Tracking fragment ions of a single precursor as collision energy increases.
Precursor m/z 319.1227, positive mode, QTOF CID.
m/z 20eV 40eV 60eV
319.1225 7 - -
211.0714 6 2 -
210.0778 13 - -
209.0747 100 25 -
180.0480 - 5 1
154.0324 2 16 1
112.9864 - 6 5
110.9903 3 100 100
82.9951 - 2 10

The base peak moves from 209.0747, C10H13N2OS+, at the lowest energy to 110.9903, C5H3OS+, at the highest.
ADDUCT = [M+H]+
FRAGMENTS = 209.0747 C10H13N2OS+; 154.0324 C7H8NOS+; 110.9903 C5H3OS+; 82.9951 C4H3S+
FORMULA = C15H18N4O2S
SMILES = O=C(c1ccsc1)N1CCN(Cc2nnc(C3CC3)o2)CC1
